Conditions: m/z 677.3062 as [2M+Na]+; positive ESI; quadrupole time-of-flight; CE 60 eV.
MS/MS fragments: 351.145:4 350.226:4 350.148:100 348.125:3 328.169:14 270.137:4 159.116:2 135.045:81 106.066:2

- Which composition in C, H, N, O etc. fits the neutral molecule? C18H21N3O3
- functional_groups: amide, methoxy, benzene ring
- Predicted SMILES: CCCn1nc(C(=O)N2CCCc3cc(OC)ccc32)ccc1=O
